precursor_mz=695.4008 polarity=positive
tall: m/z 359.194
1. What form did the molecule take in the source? [2M+Na]+
2. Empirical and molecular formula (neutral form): C18H28N2O4
3. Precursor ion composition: C36H56N4NaO8+
4. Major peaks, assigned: 359.194 C18H28N2NaO4+
5. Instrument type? Bruker timsTOF Pro 2
6. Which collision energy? stepped 20/40/60 eV
7. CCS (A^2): 266.0
